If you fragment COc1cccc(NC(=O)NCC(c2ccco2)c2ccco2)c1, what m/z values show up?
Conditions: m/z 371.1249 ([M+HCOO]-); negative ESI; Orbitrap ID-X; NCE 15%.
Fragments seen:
MZ;height;Ion
41.998;15;CNO-
44.998;100;
165.066;27;
